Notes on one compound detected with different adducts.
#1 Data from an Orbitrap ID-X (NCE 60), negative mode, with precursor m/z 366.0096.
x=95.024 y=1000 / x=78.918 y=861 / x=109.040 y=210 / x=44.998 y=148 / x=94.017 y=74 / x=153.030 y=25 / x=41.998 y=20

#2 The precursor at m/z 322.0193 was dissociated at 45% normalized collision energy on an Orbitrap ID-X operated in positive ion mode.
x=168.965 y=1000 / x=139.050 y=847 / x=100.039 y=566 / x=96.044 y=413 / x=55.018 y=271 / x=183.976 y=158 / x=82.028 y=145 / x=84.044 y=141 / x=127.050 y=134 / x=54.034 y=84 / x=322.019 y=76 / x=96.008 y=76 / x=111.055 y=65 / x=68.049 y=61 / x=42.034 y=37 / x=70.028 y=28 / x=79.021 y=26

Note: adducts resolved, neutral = 321.0114 from 366.0096 as [M+HCOO]-; 321.0120 from 322.0193 as [M+H]+.
{"formula": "C13H12BrN3O2", "fragments": "from the [M+HCOO]- precursor, 109.040 C5H5N2O-, 95.024 C4H3N2O-, 94.017 C4H2N2O-, 78.918 Br-", "smiles": "c1nc(OC)ncc1C(=O)NCc1cccc(Br)c1", "name": "N-[(3-BROMOPHENYL)METHYL]-2-METHOXYPYRIMIDINE-5-CARBOXAMIDE"}
